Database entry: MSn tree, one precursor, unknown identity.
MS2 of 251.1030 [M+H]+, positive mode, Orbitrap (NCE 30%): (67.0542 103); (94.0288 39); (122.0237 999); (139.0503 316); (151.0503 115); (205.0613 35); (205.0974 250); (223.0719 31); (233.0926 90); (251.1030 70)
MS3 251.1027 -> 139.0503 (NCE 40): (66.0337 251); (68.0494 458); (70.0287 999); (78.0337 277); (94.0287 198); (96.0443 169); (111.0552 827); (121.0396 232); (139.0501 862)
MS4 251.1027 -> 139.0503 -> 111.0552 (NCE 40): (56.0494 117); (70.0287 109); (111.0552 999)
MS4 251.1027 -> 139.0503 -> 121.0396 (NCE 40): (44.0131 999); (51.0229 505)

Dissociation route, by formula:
C12H15N2O4+ -(C6H8O2)-> C6H7N2O2+ -(CO)-> C5H7N2O+
C12H15N2O4+ -(C6H8O2)-> C6H7N2O2+ -(H2O)-> C6H5N2O+
1. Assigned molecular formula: C12H14N2O4
2. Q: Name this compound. 1-{[(2-oxo-1,2-dihydropyridin-4-yl)formamido]methyl}cyclobutane-1-carboxylic acid
3. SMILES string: O=C(NCC1(C(=O)O)CCC1)c1cc[nH]c(=O)c1
